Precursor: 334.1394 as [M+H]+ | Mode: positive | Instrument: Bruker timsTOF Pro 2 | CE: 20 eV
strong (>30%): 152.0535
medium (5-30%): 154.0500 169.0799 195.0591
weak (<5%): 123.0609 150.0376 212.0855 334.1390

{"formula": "C17H20FN3OS", "smiles": "Cc1csc(C(NC(=O)NC(C)c2ccc(F)cc2)C2CC2)n1"}
